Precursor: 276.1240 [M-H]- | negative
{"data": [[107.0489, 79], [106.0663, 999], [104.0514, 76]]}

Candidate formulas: C15H19NO4 (-0.5 ppm), C10H20ClN5O2 (+2.6 ppm), C6H18F3N7S (+5.9 ppm); 16 CHNOPSFCl formulas within 10 ppm
What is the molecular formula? C15H19NO4
Name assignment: 2-methyl-4-[3-(oxolan-2-yl)propanamido]benzoic acid
Resolved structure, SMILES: Cc1cc(NC(=O)CCC2CCCO2)ccc1C(=O)O
Which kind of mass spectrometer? Bruker timsTOF Pro 2
Which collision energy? 60 eV
Collision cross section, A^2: 182.4
